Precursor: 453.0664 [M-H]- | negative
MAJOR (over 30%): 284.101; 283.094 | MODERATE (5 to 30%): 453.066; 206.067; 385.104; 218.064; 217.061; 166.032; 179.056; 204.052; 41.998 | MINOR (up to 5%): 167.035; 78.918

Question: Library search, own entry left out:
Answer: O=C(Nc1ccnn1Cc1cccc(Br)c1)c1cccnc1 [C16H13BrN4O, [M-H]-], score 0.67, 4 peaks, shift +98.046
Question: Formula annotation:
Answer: C20H19BrN6O2
Question: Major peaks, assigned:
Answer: 284.101 C13H12N6O2-; 283.094 C13H11N6O2-; 206.067 C8H8N5O2-
Question: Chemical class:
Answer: Imidazopyrimidines / Purines and purine derivatives
Question: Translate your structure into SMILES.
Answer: Cn1c(=O)c2c(nc(NCc3cccnc3)n2Cc2cccc(Br)c2)n(C)c1=O
Question: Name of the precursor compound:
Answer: 7-[(3-bromophenyl)methyl]-1,3-dimethyl-8-(3-pyridinylmethylamino)purine-2,6-dione
Question: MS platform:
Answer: Orbitrap ID-X
Question: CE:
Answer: merged NCE 20/30/60
